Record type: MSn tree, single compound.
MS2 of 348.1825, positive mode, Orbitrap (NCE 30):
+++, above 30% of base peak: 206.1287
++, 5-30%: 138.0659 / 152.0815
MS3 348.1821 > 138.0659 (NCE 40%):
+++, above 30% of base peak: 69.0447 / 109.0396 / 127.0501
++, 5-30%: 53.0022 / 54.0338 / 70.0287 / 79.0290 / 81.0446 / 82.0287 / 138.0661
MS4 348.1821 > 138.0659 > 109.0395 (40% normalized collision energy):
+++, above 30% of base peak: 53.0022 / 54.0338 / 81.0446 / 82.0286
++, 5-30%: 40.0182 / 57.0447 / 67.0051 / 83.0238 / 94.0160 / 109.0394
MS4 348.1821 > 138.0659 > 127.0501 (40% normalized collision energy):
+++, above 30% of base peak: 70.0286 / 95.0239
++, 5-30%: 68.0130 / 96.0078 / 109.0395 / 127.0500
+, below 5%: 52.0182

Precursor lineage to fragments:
C17H23FN5O2+ -(C11H15FN2O)-> C6H8N3O+ -(CH3N)-> C5H5N2O+
ADDUCT: [M+H]+
FORMULA: C17H22FN5O2
SMILES: CCc1ncnc(OCC2CCN(c3nccc(OC)n3)CC2)c1F
